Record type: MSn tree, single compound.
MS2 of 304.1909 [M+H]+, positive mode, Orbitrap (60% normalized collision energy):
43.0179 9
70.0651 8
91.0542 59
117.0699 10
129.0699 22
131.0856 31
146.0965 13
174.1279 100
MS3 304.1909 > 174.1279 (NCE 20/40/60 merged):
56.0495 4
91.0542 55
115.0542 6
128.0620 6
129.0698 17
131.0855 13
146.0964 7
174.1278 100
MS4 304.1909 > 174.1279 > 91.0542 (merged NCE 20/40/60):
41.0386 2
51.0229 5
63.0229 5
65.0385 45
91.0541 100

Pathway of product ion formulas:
C18H26NO3+ -(C6H10O3)-> C12H16N+ -(C5H9N)-> C7H7+
Formula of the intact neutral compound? C18H25NO3
Propose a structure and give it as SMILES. CC(=O)OC(C)(C)C(=O)N1CCCCC(c2ccccc2)C1
